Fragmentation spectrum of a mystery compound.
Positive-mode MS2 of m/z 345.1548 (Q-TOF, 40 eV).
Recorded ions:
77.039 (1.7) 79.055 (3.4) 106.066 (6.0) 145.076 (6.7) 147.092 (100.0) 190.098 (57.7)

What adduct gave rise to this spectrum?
[M+H]+
Formula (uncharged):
C15H19F3N4O2
Deduced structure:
COC1(C(F)(F)F)CN(C(=O)NC2CCc3nc(C)ncc3C2)C1
Library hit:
3-methoxy-N-(2-methyl-5,6,7,8-tetrahydroquinazolin-6-yl)-3-(trifluoromethyl)azetidine-1-carboxamide
